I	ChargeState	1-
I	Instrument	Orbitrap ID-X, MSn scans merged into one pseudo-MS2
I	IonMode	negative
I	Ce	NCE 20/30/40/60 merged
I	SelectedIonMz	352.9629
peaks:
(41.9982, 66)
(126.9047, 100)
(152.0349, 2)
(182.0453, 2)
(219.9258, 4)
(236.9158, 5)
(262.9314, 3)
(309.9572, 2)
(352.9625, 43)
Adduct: [M-H]-
Neutral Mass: 353.9713
Formula: C9H11IN2O5
Fragments: 236.9158 C4H2IN2O2-, 126.9047 I-, 41.9982 CNO-
Class: Pyrimidine 2-deoxyribonucleosides
Smiles: c1(=O)[nH]c(=O)c(I)cn1C1CC(O)C(CO)O1
Name: idoxuridine
